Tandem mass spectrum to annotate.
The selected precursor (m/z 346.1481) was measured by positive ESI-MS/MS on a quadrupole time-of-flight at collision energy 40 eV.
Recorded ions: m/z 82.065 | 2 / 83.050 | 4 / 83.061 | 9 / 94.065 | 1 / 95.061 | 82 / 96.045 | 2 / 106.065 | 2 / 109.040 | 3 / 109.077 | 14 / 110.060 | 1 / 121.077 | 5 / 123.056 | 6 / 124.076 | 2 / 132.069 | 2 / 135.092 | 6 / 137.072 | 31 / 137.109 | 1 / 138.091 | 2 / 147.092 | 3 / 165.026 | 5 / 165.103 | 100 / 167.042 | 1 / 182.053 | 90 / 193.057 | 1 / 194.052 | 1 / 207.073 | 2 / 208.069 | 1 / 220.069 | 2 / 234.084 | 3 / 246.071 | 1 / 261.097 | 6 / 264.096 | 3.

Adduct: [M+H]+
Formula: C17H17F2N5O
Smiles: Cn1cc(C2OCCCC2Nc2ncnc3cc(F)c(F)cc23)cn1
